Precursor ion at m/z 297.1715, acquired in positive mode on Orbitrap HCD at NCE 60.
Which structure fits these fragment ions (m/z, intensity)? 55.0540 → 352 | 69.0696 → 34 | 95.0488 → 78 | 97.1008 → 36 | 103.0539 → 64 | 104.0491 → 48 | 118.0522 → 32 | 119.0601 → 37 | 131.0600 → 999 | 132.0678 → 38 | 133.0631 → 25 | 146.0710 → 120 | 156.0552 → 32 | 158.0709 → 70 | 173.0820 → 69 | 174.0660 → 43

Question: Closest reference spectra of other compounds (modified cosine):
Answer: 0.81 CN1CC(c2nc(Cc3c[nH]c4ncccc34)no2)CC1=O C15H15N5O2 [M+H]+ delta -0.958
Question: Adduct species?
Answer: [M+H]+
Question: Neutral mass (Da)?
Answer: 296.1637
Question: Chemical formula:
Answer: C17H20N4O
Question: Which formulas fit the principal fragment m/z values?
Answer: 173.0820 C9H9N4+; 132.0678 C8H8N2+; 131.0600 C8H7N2+; 119.0601 C7H7N2+; 118.0522 C7H6N2+; 97.1008 C7H13+; 69.0696 C5H9+; 55.0540 C4H7+
Question: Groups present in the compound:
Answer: benzene ring; pyrazole
Question: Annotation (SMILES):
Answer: C(c1ccc2cn[nH]c2c1)c1noc(C2CCCC2(C)C)n1
